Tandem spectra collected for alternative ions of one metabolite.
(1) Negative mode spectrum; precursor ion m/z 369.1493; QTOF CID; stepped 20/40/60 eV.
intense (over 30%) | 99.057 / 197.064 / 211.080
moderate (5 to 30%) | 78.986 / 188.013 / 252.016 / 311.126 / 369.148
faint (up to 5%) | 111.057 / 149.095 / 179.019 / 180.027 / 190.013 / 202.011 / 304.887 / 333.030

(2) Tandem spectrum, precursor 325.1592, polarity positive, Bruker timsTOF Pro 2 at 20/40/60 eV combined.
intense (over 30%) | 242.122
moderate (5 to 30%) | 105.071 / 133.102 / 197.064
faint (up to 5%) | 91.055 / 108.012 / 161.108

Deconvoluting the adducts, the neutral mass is 324.1511 from 369.1493 as [M+HCOO]-; 324.1519 from 325.1592 as [M+H]+.
- What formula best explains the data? C16H24N2O3S
- Which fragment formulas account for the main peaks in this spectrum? from the [M+H]+ precursor, 242.122 C12H20NO2S+, 197.064 C10H13O2S+, 133.102 C10H13+
- Library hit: 1-[2-(4-tert-butylbenzenesulfonyl)ethyl]-3-(prop-2-en-1-yl)urea
- Elucidated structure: C=CCNC(=O)NCCS(=O)(=O)c1ccc(C(C)(C)C)cc1
